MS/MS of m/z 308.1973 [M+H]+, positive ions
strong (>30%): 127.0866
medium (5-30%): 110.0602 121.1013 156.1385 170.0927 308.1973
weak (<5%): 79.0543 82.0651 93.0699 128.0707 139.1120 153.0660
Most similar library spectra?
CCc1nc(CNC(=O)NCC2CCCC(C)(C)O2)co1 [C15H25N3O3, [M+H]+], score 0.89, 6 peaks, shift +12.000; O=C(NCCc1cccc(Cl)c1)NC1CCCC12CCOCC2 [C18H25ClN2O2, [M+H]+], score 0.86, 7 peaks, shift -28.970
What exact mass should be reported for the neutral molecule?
307.1896
Provide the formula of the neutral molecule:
C16H25N3O3
Which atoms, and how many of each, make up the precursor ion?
C16H26N3O3+
Assign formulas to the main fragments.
170.0927 C7H12N3O2+; 156.1385 C9H18NO+; 127.0866 C6H11N2O+; 121.1013 C9H13+; 110.0602 C6H8NO+
Which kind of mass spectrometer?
Orbitrap ID-X
Which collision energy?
NCE 20
